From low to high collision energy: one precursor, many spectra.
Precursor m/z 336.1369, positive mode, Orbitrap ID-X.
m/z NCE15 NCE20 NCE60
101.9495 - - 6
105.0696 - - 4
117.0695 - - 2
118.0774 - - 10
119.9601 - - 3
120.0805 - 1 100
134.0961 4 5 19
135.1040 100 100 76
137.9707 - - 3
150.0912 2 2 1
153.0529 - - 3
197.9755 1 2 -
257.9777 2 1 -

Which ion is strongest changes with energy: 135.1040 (C9H13N+) at the low end, 120.0805 (C8H10N+) at the high end.
ADDUCT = [M+H]+
FRAGMENTS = 135.1040 C9H13N+; 134.0961 C9H12N+; 120.0805 C8H10N+; 118.0774 C9H10+
FORMULA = C16H21N3O3S
SMILES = CNC(=O)c1cc(S(=O)(=O)N(C)c2cccc(C)c2C)cn1C
